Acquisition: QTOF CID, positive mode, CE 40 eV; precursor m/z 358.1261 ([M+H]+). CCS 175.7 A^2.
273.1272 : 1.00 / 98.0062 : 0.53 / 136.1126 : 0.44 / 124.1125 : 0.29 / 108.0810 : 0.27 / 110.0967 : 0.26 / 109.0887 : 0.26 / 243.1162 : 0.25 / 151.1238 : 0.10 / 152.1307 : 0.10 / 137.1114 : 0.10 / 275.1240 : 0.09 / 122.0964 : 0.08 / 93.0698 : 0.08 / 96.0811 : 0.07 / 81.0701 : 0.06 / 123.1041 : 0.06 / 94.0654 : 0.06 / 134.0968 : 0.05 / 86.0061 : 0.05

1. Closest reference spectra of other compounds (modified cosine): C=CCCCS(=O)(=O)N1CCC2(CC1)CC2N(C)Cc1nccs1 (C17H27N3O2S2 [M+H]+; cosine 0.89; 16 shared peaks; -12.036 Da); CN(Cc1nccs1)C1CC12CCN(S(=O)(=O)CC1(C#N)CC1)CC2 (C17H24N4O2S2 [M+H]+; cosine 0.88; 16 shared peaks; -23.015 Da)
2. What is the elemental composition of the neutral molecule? C15H23N3O3S2
3. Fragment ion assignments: 273.1272 C12H21N2O3S+; 136.1126 C9H14N+; 98.0062 C4H4NS+
4. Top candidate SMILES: CN(Cc1nccs1)C1CC12CCN(S(=O)(=O)C1COC1)CC2
